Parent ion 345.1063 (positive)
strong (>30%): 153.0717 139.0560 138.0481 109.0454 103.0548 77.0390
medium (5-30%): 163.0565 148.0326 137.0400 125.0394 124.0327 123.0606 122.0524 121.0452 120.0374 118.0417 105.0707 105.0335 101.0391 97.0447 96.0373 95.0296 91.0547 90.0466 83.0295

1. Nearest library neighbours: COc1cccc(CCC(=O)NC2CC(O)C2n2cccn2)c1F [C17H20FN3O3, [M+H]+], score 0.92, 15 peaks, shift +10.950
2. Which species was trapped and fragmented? [M+H]+
3. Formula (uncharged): C15H15F3N2O4
4. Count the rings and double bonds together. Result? 8
5. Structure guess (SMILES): COc1cccc(CCC(=O)Nc2c(OC(F)F)noc2C)c1F
6. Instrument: Bruker timsTOF Pro 2
7. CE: 60 eV
8. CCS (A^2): 169.6
